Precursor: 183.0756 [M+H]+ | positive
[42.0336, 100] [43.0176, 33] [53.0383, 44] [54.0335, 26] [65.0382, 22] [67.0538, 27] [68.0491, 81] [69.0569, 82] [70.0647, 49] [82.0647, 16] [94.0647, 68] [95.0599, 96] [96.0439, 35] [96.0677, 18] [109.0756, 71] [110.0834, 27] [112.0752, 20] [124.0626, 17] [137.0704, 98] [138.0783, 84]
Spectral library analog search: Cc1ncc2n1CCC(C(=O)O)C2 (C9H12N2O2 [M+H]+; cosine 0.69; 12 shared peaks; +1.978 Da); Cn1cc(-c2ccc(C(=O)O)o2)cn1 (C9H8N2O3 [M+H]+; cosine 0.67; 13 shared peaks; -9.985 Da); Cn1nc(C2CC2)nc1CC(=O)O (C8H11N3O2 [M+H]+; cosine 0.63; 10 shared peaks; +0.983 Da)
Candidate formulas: C6H12F2N2S (-3.3 ppm), C8H10N2O3 (-4.5 ppm)
Composition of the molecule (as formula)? C8H10N2O3
Fragment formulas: 138.0783 C7H10N2O+; 137.0704 C7H9N2O+; 95.0599 C5H7N2+
SMILES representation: Cc1nc(=O)[nH]c(C)c1CC(=O)O
Instrument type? Orbitrap ID-X
Which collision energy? NCE 60%
